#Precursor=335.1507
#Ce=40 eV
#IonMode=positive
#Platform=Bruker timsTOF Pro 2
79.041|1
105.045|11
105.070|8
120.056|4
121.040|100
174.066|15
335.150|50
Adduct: [M+H]+
Neutral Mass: 334.1430
Precursor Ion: C19H19N4O2+
Fragments: 174.066 C9H8N3O+; 121.040 C6H5N2O+; 120.056 C6H6N3+; 105.070 C8H9+
Formula: C19H18N4O2
Rdbe: 13
Groups: lactam; benzene ring; pyridine
Smiles: c1(C2CC(=O)N(Cc3ccc(C)cc3)C2)nc(-c2ccncc2)no1
